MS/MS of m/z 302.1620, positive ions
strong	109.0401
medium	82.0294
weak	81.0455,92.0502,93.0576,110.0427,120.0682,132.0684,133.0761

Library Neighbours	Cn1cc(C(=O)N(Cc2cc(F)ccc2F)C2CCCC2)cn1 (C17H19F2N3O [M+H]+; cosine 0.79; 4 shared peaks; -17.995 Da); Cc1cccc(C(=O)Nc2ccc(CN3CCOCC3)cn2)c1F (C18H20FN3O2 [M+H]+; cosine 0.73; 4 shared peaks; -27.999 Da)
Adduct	[M+H]+
Formula	C15H19N5O2
Fragments	109.0401 C5H5N2O+
Smiles	Cn1cc(C(=O)NCc2cccc(N3CCOCC3)n2)cn1
Name	1-methyl-N-{[6-(morpholin-4-yl)pyridin-2-yl]methyl}-1H-pyrazole-4-carboxamide
Instrument	Bruker timsTOF Pro 2
Collision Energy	60 eV
